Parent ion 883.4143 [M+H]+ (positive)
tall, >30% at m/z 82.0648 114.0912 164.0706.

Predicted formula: C49H54N8O8
Major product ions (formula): 164.0706 C9H10NO2+, 114.0912 C6H12NO+, 82.0648 C5H8N+
Which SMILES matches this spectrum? COCC1CC(c2ncc(-c3ccc4c(c3)COc3cc5c(ccc6[nH]c(C7CCC(C)N7C(=O)C(NC(=O)OC)C(C)C)nc65)cc3-4)[nH]2)N(C(=O)C(NC(=O)OC)c2ccccc2)C1
Compound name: Velpatasvir
Instrument: Orbitrap ID-X
Energy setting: NCE 45
